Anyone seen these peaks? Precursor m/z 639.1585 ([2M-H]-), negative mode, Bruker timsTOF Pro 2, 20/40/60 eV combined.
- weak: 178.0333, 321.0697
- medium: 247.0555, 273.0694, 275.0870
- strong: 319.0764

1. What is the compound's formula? C15H16N2O4S
2. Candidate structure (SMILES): O=C1CCSc2ccc(C(=O)N3CCCC3C(=O)O)cc2N1
